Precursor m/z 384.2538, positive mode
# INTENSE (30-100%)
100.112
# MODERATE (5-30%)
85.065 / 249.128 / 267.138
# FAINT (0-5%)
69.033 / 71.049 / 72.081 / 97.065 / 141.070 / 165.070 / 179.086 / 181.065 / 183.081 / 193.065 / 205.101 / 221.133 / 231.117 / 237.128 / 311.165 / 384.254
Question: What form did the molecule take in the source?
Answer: [M+H]+
Question: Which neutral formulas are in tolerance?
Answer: C24H33NO3 (+1.3 ppm), C16H37N3O5S (+3.0 ppm), C15H38N5O2PS (-4.9 ppm); 17 CHNOPSFCl formulas within 5 ppm
Question: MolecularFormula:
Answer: C24H33NO3
Question: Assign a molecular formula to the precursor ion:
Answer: C24H34NO3+
Question: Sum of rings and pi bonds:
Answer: 9
Question: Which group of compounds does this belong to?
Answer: Benzenoids > Naphthalenes
Question: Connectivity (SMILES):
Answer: CCN(CC)CCOC(=O)C(Cc1cccc2ccccc12)CC1CCCO1
Question: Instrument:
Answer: Orbitrap ID-X
Question: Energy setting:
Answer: 30% (normalized)
